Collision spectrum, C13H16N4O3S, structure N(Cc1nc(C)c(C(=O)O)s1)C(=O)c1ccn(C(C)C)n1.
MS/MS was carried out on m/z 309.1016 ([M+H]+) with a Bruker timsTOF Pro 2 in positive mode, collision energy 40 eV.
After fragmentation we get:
peaks = [
    (95.0244, 100),
    (137.0713, 35),
    (156.0117, 11)
]
